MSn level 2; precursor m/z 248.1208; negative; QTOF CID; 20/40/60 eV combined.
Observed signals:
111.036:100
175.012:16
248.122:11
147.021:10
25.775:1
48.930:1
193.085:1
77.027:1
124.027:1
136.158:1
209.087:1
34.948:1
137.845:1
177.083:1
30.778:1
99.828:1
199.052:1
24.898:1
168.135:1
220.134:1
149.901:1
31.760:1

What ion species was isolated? [M-H]-. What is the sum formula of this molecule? C13H16FN3O. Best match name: N-(5-fluoropyridin-3-yl)-1-azaspiro[3.4]octane-1-carboxamide. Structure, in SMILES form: O=C(Nc1cncc(F)c1)N1CCC12CCCC2.
